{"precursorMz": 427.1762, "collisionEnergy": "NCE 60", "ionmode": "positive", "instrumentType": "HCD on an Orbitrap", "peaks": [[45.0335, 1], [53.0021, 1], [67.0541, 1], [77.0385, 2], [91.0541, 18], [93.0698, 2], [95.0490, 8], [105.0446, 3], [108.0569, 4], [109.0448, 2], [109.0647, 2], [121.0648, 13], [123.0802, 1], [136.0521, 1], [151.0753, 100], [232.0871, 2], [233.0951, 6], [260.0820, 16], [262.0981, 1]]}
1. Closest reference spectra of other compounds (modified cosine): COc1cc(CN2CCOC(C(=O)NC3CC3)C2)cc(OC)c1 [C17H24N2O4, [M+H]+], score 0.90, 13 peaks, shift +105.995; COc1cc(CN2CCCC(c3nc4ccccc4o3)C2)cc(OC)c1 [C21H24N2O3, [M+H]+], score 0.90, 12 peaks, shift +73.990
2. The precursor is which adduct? [M+H]+
3. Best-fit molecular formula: C25H22N4O3
4. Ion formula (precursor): C25H23N4O3+
5. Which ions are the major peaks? 260.0820 C16H10N3O+, 151.0753 C9H11O2+, 121.0648 C8H9O+, 108.0569 C7H8O+, 95.0490 C6H7O+, 91.0541 C7H7+
6. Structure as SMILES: COc1cc(CNC(=O)c2cnc(-c3ccccc3)nc2-c2ccncc2)cc(OC)c1
